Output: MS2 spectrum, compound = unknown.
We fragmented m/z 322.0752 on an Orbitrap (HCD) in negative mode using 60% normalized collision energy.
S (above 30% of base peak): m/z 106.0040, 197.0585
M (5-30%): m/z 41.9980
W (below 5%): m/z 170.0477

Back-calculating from [M-H]-, 322.0752 + 1.0073 yields a neutral mass of 323.0825 Da.
Elemental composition C18H14ClN3O (-0.2 ppm, RDBE 13), picked from 31 formulas within 5 ppm.
Candidate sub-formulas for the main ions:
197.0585 C11H7N3O-, loss of C7H6Cl
106.0040 C4N3O-, loss of C14H13Cl
The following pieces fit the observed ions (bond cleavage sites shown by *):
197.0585 *Nc1oc(-c2cccc(C)c2)nc1C#N
106.0040 *Nc1oc(*)nc1C#N
So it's Cc1cccc(-c2nc(C#N)c(NCc3ccccc3Cl)o2)c1, which fits C18H14ClN3O.
